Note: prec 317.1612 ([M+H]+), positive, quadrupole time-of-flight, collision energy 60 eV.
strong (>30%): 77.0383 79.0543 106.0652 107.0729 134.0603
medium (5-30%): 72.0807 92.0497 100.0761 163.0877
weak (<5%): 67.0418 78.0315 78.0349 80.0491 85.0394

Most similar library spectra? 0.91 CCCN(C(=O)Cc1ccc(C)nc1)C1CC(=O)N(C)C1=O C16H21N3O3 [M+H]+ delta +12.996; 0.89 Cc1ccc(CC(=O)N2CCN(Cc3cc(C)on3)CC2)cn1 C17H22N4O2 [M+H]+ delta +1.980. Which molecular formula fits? C16H20N4O3. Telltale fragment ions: 100.0761 = methylene-morpholinium. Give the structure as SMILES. Cc1ccc(CC(=O)N2CC(C)OC(c3nnc(C)o3)C2)cn1. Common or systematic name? 1-[(2R,6R)-2-methyl-6-(5-methyl-1,3,4-oxadiazol-2-yl)morpholin-4-yl]-2-(6-methylpyridin-3-yl)ethan-1-one.
